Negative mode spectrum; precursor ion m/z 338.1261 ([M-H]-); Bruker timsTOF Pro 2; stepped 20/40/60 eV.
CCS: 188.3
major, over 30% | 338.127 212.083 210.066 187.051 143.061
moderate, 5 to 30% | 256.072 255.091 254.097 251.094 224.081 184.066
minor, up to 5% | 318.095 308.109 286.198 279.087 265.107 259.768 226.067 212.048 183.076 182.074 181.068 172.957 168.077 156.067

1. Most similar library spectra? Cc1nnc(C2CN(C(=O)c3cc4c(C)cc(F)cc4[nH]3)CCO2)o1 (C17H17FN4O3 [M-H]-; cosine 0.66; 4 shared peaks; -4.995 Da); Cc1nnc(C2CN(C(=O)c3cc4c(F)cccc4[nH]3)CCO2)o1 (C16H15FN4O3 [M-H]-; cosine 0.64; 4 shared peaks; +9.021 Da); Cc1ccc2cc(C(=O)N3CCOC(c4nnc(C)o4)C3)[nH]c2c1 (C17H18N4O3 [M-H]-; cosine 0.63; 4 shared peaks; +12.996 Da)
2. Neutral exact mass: 339.1331
3. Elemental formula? C17H17N5O3
4. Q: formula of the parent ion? C17H16N5O3-
5. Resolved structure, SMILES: Cc1noc(C2COCCN2C(=O)c2cc(-c3ccccc3)[nH]n2)n1
